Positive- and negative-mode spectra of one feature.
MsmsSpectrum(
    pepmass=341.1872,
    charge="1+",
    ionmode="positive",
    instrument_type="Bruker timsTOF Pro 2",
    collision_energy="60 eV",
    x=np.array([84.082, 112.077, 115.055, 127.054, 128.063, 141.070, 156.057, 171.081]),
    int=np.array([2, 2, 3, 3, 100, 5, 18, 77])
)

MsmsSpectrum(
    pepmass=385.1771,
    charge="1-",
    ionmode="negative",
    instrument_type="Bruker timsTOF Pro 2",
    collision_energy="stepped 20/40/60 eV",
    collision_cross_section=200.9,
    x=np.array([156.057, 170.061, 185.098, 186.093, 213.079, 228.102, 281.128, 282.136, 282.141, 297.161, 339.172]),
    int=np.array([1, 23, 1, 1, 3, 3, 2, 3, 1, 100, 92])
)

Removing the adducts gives 340.1799 from 341.1872 as [M+H]+, 340.1789 from 385.1771 as [M+HCOO]-.
- What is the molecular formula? C20H24N2O3
- Exercise: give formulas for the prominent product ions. from the [M+H]+ precursor, 171.081 C12H11O+; 156.057 C11H8O+; 141.070 C11H9+; 128.063 C10H8+
- Resolved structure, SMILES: COc1ccc2cc(CNC(=O)C3CCCN(C(C)=O)C3)ccc2c1
